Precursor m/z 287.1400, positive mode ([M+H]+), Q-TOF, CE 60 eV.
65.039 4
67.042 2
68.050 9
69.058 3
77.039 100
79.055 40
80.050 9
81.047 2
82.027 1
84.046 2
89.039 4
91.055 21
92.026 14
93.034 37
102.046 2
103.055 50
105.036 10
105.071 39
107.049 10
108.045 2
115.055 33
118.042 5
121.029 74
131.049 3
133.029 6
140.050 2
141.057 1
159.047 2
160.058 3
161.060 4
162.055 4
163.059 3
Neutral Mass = 286.1317
Candidate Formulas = C15H23ClO3 (-3.0 ppm), C16H18N2O3 (+3.4 ppm), C10H20F2N2O5 (-4.6 ppm), C8H22N4O5S (+5.7 ppm), C11H16F2N6O (-9.2 ppm); 30 CHNOPSFCl formulas within 10 ppm
Formula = C16H18N2O3
Precursor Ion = C16H19N2O3+
Fragments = 121.029 C7H5O2+; 115.055 C9H7+; 105.071 C8H9+; 103.055 C8H7+; 93.034 C6H5O+; 91.055 C7H7+; 79.055 C6H7+; 77.039 C6H5+
Diagnostic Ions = 105.036 = benzoyl, 77.039 = phenyl
Smiles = C=CCOc1ccccc1C(=O)N1CCC(O)(CC#N)C1
